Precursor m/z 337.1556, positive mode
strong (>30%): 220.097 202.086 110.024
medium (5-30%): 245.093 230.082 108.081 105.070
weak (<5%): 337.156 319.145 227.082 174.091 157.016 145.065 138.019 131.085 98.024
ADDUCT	[M+H]+
CANDIDATE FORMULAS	C15H23F3N2OS (0.0 ppm), C14H25ClF4O2 (+1.2 ppm), C12H22ClFN6O2 (+1.9 ppm), C20H20N2O3 (+2.8 ppm); 29 CHNOPSFCl formulas within 5 ppm
FORMULA	C20H20N2O3
PRECURSOR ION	C20H21N2O3+
FRAGMENTS	319.145 C20H19N2O2+; 245.093 C13H13N2O3+; 230.082 C13H12NO3+; 227.082 C13H11N2O2+; 202.086 C12H12NO2+; 110.024 C5H4NO2+; 108.081 C7H10N+; 105.070 C8H9+
SMILES	Cc1cccc(NC(=O)CN2C(=O)C3C4C=CC(C5CC45)C3C2=O)c1
INSTRUMENT	Orbitrap ID-X
COLLISION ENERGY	NCE 30
